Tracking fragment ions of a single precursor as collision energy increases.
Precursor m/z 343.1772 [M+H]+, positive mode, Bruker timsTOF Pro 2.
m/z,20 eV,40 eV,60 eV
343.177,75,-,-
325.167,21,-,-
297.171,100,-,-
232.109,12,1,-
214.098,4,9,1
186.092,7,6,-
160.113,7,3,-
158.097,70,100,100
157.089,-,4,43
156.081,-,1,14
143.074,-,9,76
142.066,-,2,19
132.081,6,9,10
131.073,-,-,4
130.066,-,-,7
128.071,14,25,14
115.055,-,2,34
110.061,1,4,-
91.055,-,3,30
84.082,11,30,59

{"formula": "C18H22N4O3", "smiles": "Cc1ccc(-n2nnc(CC(=O)N3CCCCC3C(=O)O)c2C)cc1"}
